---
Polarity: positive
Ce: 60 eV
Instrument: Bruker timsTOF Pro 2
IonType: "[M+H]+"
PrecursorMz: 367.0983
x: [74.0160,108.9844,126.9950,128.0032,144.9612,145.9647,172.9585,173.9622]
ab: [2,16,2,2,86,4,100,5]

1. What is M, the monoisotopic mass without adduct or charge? 366.0902
2. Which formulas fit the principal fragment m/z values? 144.9612 C6H3Cl2+; 108.9844 C6H2Cl+
3. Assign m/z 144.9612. C6H3Cl2+
4. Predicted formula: C18H20Cl2N2O2
5. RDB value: 9
6. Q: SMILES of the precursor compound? COc1cccc(C(CNC(=O)c2cc(Cl)ccc2Cl)N(C)C)c1
